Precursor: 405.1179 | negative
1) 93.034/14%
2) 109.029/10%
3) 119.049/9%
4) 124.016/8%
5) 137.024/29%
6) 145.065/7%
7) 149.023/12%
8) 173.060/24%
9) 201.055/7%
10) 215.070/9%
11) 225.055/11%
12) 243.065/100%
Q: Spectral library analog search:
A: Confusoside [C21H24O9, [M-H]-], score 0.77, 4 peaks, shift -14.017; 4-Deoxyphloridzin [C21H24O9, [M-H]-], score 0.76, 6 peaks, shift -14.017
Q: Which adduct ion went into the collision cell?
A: [M-H]-
Q: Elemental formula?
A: C20H22O9
Q: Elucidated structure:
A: OCC1OC(Oc2c(O)cc(O)cc2C=Cc2ccc(O)cc2)C(O)C(O)C1O
Q: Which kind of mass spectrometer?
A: Orbitrap ID-X
Q: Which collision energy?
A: 60% (normalized)
